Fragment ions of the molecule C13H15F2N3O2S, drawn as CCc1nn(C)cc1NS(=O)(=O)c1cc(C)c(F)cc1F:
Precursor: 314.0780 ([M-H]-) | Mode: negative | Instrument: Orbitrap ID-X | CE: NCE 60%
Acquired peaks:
127.036 100
63.962 55
107.030 51
264.024 20
134.041 15
173.051 14
237.013 7
41.998 6
121.040 5
111.025 5
190.997 4
200.062 4
279.047 3
94.029 3
148.056 3
160.044 3
